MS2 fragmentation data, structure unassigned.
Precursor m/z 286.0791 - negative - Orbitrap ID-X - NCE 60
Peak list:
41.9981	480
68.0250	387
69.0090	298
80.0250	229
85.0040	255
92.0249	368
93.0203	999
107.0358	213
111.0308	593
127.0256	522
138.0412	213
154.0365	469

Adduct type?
[M-H]-
Anyone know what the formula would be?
C9H13N5O6
Resolved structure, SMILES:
OC1C(CO)OC(Nc2ncnc(N)c2[N+](=O)[O-])C1O
What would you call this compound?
Clitocine
Best-documented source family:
Tricholomataceae
